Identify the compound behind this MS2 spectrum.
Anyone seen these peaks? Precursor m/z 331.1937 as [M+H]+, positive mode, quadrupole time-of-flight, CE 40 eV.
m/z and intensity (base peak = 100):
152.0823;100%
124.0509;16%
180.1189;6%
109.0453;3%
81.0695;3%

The [M+H]+ assignment implies a neutral mass of 331.1937 - 1.0073 = 330.1864 Da.
A 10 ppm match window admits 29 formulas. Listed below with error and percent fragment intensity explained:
C15H24F2N4O2 -0.9 ppm, 98%
C18H23FN4O +2.5 ppm, 98%
C15H27FN4OS -7.7 ppm, 98%
Fragment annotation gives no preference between C18H23FN4O and C15H24F2N4O2; C18H23FN4O is the formula (+2.5 ppm, RDBE 9).
Fragment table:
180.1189 C11H15FN+, loss of C7H9N3O
152.0823 C7H10N3O+, loss of C11H14FN
124.0509 C5H6N3O+, loss of C13H18FN
109.0453 C7H6F+, loss of C11H18N4O; fluorobenzyl
Q: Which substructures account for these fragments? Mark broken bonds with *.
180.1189 *N1CCC(Cc2ccc(F)cc2)C1
152.0823 *C(=O)Nc1cc(CC)nn1C
124.0509 *C(=O)Nc1cc(*)nn1C
109.0453 *Cc1ccc(F)cc1
The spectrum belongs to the C18H23FN4O compound CCc1cc(NC(=O)N2CCC(Cc3ccc(F)cc3)C2)n(C)n1.
